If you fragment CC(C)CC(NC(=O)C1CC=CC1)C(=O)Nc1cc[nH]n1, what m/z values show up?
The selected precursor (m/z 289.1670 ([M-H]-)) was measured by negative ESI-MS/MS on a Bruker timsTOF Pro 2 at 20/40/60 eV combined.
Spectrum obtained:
+ [≤ 5 %]:
108.021
++ [5–30 %]:
206.119
+++ [> 30 %]:
82.042 195.126 289.168
